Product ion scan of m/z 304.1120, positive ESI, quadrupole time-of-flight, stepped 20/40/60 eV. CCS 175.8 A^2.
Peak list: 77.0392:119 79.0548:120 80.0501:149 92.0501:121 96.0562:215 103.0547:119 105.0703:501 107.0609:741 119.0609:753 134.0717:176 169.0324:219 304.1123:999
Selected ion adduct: [M+H]+
Best-fit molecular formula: C15H17N3O2S
Which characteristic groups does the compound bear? sulfonamide, benzene ring, pyrazole, alkyne
Top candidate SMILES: C#CCn1cc(CNS(=O)(=O)c2ccccc2CC)cn1
